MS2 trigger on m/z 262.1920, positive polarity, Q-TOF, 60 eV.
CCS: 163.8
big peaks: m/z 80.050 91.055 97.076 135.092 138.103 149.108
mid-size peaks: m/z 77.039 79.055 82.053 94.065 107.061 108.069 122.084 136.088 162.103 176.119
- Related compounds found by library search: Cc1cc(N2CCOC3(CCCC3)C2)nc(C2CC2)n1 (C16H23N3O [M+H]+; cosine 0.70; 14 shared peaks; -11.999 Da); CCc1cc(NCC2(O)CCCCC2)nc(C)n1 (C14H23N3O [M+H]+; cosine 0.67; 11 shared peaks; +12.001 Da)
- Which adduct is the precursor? [M+H]+
- If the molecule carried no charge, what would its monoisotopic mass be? 261.1841
- Formulas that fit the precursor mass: C12H24FN3O2 (-2.0 ppm), C15H23N3O (+2.3 ppm), C13H28NO2P (-4.0 ppm), C14H28ClNO (-4.7 ppm), C8H20FN9 (+8.2 ppm)
- What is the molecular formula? C15H23N3O
- Main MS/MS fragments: 176.119 C10H14N3+; 138.103 C7H12N3+; 135.092 C8H11N2+; 91.055 C7H7+; 77.039 C6H5+
- Please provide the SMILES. Cc1cc(N(C)C2C3CCOC3C2(C)C)nc(C)n1
